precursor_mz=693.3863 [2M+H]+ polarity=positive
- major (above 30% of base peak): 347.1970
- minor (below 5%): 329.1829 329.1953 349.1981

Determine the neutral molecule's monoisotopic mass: 346.1893. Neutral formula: C19H26N2O4. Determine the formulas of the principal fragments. 347.1970 C19H27N2O4+. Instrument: Bruker timsTOF Pro 2. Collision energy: 20 eV. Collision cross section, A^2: 270.9.
